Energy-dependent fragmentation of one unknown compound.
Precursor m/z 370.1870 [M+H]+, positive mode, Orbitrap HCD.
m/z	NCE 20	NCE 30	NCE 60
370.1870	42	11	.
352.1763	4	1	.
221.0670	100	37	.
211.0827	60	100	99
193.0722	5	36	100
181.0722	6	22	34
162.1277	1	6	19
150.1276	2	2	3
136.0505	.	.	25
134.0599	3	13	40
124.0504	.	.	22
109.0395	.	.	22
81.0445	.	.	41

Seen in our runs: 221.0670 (C9H9N4O3+) tops the low-energy scan, 193.0722 (C8H9N4O2+) tops the high-energy scan.
- Major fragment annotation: 221.0670 C9H9N4O3+, 193.0722 C8H9N4O2+, 181.0722 C7H9N4O2+, 162.1277 C11H16N+, 134.0599 C8H8NO+
- Elemental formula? C19H23N5O3
- What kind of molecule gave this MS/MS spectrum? Purines and purine derivatives
- Can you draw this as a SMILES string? n1(CC(=O)Nc2ccc(C(C)CC)cc2)cnc2c1c(=O)n(C)c(=O)n2C
